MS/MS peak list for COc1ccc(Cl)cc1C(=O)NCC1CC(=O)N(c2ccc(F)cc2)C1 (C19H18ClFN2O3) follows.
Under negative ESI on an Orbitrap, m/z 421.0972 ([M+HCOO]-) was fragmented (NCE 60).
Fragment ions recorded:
44.9976	100
111.0000	30
41.9980	24 = CNO-
82.0292	11 = C4H4NO-
154.9898	3
126.9949	2
